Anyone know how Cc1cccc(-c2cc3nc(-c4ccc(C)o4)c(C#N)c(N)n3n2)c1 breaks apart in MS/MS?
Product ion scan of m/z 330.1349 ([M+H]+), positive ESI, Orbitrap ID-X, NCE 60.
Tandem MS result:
masses <- c(43.018, 65.038, 91.054, 109.064, 119.060, 133.063, 144.055, 157.039, 157.076, 171.067, 195.067, 239.081, 261.114, 286.110, 287.118, 330.136)
heights <- c(75, 219, 1000, 66, 53, 41, 43, 67, 172, 134, 60, 48, 53, 65, 92, 153)
